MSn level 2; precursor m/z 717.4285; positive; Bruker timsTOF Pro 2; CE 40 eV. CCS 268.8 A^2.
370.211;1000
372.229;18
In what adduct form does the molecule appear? [2M+Na]+
What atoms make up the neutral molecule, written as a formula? C19H29N3O3
